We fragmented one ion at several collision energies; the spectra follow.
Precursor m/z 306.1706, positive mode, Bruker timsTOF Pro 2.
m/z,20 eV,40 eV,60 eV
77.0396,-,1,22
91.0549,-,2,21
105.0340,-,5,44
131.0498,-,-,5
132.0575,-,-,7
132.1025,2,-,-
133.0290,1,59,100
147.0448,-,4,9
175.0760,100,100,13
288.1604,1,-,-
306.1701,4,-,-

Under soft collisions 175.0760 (C11H11O2+) leads; under hard collisions 133.0290 (C8H5O2+) leads.
How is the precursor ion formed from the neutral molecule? [M+H]+. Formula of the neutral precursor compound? C17H23NO4. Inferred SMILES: CC(C)N(CCC(=O)O)C(=O)c1cccc2c1OC(C)(C)C2.
